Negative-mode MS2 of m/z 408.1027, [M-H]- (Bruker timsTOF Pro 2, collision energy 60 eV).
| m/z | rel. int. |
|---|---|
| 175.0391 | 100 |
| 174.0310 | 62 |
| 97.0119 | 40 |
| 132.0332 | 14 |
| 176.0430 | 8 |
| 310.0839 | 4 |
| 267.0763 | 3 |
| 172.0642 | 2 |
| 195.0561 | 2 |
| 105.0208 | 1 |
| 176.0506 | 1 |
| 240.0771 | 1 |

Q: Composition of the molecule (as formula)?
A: C21H19N3O4S
Q: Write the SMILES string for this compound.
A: Cc1ccc(C2C(C(=O)OCc3ccccc3)=C(C)Nc3[nH]c(=O)[nH]c(=O)c32)s1
